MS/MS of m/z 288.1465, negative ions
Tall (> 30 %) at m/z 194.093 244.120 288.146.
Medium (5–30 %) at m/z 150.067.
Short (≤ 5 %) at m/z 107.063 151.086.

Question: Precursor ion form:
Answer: [M-H]-
Question: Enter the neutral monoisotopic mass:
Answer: 289.1539
Question: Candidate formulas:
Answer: C14H19N5O2 (-0.3 ppm), C14H27NOS2 (+1.3 ppm), C9H19F4N5O (+4.2 ppm), C8H21F2N5O4 (-8.2 ppm); 13 CHNOPSFCl formulas within 10 ppm
Question: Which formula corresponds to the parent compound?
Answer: C14H19N5O2
Question: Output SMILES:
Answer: [nH]1nc(C(=O)NCc2c[nH]nc2C)c2c1C(C)OC(C)C2
Question: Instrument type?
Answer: Bruker timsTOF Pro 2
Question: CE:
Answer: 20 eV
Question: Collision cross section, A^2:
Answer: 186.5
